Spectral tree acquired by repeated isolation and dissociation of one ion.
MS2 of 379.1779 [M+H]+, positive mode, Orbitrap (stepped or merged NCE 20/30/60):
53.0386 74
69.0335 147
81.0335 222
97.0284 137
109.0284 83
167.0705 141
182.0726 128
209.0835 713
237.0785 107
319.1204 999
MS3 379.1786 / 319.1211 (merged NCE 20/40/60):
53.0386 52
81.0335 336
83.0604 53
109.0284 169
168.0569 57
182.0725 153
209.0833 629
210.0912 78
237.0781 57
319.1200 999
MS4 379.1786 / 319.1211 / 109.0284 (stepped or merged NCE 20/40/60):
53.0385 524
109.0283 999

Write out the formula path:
C18H24FN4O4+, minus C3H8O gives C15H16FN4O3+, minus C9H11FN4O gives C6H5O2+
Q: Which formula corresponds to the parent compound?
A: C18H23FN4O4
Q: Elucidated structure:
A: Cc1nc(N2CCN(C(=O)c3ccc(COC(C)C)o3)CC2)[nH]c(=O)c1F
Q: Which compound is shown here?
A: 5-fluoro-6-methyl-2-(4-{5-[(propan-2-yloxy)methyl]furan-2-carbonyl}piperazin-1-yl)-3,4-dihydropyrimidin-4-one
